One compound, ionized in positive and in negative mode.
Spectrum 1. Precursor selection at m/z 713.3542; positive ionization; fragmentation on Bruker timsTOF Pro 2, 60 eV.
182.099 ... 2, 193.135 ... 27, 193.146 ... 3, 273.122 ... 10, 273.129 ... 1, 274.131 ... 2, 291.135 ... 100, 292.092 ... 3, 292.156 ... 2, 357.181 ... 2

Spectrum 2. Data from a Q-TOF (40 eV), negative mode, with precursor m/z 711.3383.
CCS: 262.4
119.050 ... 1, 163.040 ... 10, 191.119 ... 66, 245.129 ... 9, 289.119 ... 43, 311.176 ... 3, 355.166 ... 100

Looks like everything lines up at 356.1735 from 713.3542 as [2M+H]+; 356.1728 from 711.3383 as [2M-H]- neutral.
- Give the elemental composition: C20H24N2O4
- Assign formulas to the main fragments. from the [2M+H]+ precursor, 291.135 C15H19N2O4+, 273.122 C15H17N2O3+, 193.135 C11H17N2O+
- Propose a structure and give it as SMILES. CC(C)CNC(=O)c1ccc(NC(=O)C2C3C=CC(C3)C2C(=O)O)cc1
- Name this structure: 3-({4-[(2-methylpropyl)carbamoyl]phenyl}carbamoyl)bicyclo[2.2.1]hept-5-ene-2-carboxylic acid
